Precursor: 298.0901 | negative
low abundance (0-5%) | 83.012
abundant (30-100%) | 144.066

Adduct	[M-H]-
Formula	C14H15F2NO4
Fragments	144.066 C6H10NO3-
Smiles	c1ccc(CC(=O)N2CCOCC2CC(=O)O)c(F)c1F
Instrument	Bruker timsTOF Pro 2
Collision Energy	20 eV
Ccs	175.2
